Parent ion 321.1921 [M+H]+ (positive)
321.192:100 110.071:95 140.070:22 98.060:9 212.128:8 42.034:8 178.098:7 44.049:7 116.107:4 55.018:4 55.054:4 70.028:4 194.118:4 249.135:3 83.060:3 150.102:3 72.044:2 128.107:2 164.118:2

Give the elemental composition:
C16H24N4O3
Label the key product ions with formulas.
212.128 C11H18NO3+, 140.070 C7H10NO2+, 110.071 C5H8N3+, 98.060 C5H8NO+, 42.034 C2H4N+
Please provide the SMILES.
Cn1cc(N2CC(C(=O)N3CCOCC3(C)C)CCC2=O)cn1
Instrument:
Orbitrap ID-X
Which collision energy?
NCE 20/30/45/60 merged
